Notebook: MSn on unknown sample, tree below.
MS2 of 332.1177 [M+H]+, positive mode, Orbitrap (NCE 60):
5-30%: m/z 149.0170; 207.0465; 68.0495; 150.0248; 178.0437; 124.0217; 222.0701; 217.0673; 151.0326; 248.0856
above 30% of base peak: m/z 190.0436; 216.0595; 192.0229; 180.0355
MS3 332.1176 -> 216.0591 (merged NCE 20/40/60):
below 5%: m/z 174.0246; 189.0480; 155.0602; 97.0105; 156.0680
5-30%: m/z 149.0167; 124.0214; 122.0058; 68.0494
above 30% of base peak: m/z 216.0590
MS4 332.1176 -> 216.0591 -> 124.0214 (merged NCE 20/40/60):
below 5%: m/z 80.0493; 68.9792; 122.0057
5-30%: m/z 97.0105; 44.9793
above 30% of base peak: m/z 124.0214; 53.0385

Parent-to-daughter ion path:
C15H18N5O2S+ -(C4H8N2O2)-> C11H10N3S+
- Formula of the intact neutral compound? C15H17N5O2S
- Structure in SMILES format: COC1CC(c2nnc(C)o2)N(c2ncnc3sc(C)cc23)C1
